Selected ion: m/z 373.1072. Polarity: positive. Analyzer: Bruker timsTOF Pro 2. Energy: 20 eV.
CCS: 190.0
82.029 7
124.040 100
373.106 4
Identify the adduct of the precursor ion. [M+H]+. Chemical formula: C18H17ClN4O3. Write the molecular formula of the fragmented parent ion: C18H18ClN4O3+. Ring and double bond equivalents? 12. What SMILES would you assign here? Cc1noc(C)c1C(=O)N(Cc1nnc(-c2ccc(Cl)cc2)o1)C1CC1.
